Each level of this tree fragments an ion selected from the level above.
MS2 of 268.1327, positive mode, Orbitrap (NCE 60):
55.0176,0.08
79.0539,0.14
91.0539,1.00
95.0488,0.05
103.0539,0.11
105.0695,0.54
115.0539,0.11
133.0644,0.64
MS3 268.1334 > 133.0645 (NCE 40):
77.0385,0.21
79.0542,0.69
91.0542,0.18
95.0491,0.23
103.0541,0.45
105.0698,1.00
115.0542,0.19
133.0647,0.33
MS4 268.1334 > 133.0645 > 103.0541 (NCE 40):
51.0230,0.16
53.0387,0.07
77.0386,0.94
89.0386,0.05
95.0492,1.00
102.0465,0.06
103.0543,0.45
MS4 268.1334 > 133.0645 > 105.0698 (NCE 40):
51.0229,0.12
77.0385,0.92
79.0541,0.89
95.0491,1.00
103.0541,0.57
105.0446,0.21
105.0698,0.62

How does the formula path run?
C17H18NO2+ -(C8H9NO)-> C9H9O+ -(CH2O)-> C8H7+
C17H18NO2+ -(C8H9NO)-> C9H9O+ -(CO)-> C8H9+
Which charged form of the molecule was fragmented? [M+H]+. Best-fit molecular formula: C17H17NO2. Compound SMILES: c1cccc(CNC(=O)C2OCCc3ccccc32)c1. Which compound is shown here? N-benzyl-3,4-dihydro-1H-isochromene-1-carboxamide.
